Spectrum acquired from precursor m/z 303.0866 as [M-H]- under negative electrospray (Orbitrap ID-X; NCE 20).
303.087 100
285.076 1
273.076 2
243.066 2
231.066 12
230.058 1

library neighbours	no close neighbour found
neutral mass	304.0947
candidate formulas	C13H8N10 (+1.8 ppm), C16H16O6 (-2.7 ppm), C9H21FN2O4S2 (+3.9 ppm), C9H16N6O4S (-4.9 ppm); 25 CHNOPSFCl formulas within 5 ppm
formula	C16H16O6
precursor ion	C16H15O6-
fragments	231.066 C13H11O4-
name	(R)-7-(Hydroxymethyl)-7,8-dihydro-6H-dibenzo[b,d]oxocine-3,7,10,11-tetraol
smiles	OCC1(O)COc2cc(O)ccc2-c2cc(O)c(O)cc2C1
main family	Fabaceae
